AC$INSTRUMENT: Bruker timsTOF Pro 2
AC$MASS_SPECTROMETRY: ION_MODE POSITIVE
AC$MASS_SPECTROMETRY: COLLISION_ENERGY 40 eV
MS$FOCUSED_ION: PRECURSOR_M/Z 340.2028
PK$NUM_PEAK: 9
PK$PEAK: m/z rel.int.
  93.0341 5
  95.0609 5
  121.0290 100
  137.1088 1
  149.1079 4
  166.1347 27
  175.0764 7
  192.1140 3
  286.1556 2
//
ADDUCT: [M+H]+
NEUTRAL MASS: 339.1947
PRECURSOR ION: C20H26N3O2+
FRAGMENTS: 175.0764 C11H11O2+, 166.1347 C9H16N3+, 121.0290 C7H5O2+, 95.0609 C5H7N2+, 93.0341 C6H5O+
FORMULA: C20H25N3O2
RDBE: 10
GROUPS: amide; benzene ring; pyrrolidine; pyrazole
SMILES: Cn1cc(CC2CCN(C(=O)c3ccc(OCC4CC4)cc3)C2)cn1
